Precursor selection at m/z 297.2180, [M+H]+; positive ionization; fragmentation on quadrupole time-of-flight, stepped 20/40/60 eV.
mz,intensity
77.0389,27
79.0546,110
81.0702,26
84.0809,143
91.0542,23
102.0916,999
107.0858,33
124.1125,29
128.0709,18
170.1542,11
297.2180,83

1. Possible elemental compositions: C16H28N2O3 (+2.5 ppm), C11H29ClN6O (+5.4 ppm), C16H28F4 (-6.7 ppm), C9H25FN8O2 (+7.7 ppm); 11 CHNOPSFCl formulas within 10 ppm
2. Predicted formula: C16H28N2O3
3. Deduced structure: CCOC1CC(NC(=O)N(CCO)C2CC2)C12CCCC2
